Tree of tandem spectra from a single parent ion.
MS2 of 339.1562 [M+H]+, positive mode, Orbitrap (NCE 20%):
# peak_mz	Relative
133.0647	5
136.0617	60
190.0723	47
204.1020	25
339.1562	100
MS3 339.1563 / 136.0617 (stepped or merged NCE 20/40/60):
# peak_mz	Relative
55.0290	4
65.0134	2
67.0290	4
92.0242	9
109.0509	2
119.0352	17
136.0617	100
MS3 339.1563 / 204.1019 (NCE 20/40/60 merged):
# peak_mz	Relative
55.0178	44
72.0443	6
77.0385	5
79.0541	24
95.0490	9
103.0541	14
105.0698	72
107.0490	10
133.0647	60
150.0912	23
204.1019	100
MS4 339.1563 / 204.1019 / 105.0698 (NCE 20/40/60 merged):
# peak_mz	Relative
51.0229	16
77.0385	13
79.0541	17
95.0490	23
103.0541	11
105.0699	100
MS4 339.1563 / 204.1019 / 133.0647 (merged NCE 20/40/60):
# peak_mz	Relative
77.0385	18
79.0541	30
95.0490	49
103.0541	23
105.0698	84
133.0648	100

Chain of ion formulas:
C17H19N6O2+, minus C12H13NO2 gives C5H6N5+
C17H19N6O2+, minus C5H5N5 gives C12H14NO2+, minus C4H5NO2 gives C8H9+
C17H19N6O2+, minus C5H5N5 gives C12H14NO2+, minus C3H5NO gives C9H9O+
Molecular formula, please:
C17H18N6O2
Molecular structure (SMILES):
n1cnc2c(ncn2CCC(=O)NC2COc3ccccc3C2)c1N
Any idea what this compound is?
3-(6-amino-9H-purin-9-yl)-N-(3,4-dihydro-2H-1-benzopyran-3-yl)propanamide
